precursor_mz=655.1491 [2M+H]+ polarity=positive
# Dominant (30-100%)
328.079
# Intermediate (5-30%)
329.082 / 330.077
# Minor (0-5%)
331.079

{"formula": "C13H17N3O3S2", "instrument": "Bruker timsTOF Pro 2", "collision_energy": "20 eV", "ccs": "240.7"}
